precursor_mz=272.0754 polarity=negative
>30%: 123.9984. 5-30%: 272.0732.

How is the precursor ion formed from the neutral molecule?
[M-H]-
Formula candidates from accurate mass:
C7H17ClFN5OS (+0.1 ppm), C15H15NO2S (+1.2 ppm), C12H17Cl2N3 (+10.0 ppm); 30 CHNOPSFCl formulas within 10 ppm
So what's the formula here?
C15H15NO2S
Can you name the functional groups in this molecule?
amide; phenol; thioether; benzene ring
Give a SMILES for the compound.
CNC(=O)c1cccc(CSc2ccccc2O)c1
Which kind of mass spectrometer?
Bruker timsTOF Pro 2
Which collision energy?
20 eV
Collision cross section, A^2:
167.0
